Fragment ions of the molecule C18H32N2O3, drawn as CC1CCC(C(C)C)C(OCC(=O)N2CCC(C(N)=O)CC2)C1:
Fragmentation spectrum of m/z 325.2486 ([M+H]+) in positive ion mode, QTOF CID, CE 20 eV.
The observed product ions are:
83.0862 (59), 142.0867 (54), 170.0818 (117), 187.1081 (1000)
